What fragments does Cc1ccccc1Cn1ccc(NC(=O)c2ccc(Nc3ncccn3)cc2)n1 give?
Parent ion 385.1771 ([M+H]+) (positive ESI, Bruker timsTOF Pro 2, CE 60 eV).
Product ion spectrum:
* 77.0390 0.20
* 79.0546 0.17
* 103.0552 0.14
* 105.0707 1.00
* 170.0722 0.13
* 198.0665 0.06
CCS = 202.3
